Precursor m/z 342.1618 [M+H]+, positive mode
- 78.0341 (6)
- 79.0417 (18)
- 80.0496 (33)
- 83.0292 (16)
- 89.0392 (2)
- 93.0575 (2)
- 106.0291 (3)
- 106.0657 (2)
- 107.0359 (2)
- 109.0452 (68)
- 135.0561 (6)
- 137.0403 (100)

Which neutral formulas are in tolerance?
C13H26Cl2FN5 (-1.2 ppm), C13H28ClN3O3S (+1.6 ppm), C19H20FN3O2 (+1.7 ppm), C14H23N5O3S (+6.9 ppm), C16H24FN3O2S (-8.2 ppm); 44 CHNOPSFCl formulas within 10 ppm
Candidate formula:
C19H20FN3O2
Are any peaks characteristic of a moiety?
109.0452 = fluorobenzyl
Rings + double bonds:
11
Suggested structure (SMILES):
Cc1ccc(F)c(C(=O)N2CCCN(C(=O)c3ccncc3)CC2)c1
Proper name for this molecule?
1-(2-fluoro-5-methylbenzoyl)-4-(pyridine-4-carbonyl)-1,4-diazepane
Instrument:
Bruker timsTOF Pro 2
CE:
60 eV
CCS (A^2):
184.1
